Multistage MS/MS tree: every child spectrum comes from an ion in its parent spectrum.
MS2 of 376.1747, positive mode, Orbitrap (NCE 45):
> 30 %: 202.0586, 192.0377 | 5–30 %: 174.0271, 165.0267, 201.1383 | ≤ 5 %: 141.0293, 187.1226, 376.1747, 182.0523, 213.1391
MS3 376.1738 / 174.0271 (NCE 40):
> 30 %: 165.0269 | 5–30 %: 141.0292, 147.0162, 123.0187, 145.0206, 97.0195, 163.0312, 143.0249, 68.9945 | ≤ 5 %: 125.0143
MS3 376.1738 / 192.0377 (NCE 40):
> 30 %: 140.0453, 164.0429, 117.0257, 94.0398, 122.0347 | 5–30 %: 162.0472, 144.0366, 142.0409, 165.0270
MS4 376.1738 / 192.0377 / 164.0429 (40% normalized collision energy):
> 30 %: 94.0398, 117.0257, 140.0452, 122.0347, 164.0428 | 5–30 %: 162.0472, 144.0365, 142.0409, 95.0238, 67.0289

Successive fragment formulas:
C19H21F3N5+, minus C13H18N2 gives C6H3F3N3+
adduct: [M+H]+
formula: C19H20F3N5
smiles: CC(C)(C)c1nc2ccccc2n1C1CN(c2nccc(C(F)(F)F)n2)C1
